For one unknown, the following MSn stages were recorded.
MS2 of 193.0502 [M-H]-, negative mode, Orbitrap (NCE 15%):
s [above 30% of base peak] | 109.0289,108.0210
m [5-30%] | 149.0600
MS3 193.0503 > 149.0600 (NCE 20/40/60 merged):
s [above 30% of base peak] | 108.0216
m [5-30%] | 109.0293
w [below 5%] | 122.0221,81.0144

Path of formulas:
C10H9O4- -(CO2)-> C9H9O2-
FORMULA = C10H10O4
SMILES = O=C(O)CC1COc2ccccc2O1
